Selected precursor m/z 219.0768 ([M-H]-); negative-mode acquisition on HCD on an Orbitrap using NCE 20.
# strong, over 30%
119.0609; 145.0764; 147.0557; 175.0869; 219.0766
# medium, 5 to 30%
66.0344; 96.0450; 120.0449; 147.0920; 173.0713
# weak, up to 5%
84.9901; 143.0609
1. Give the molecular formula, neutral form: C11H12N2O3
2. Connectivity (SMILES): O=C(O)C1CCCN1C(=O)c1ccncc1
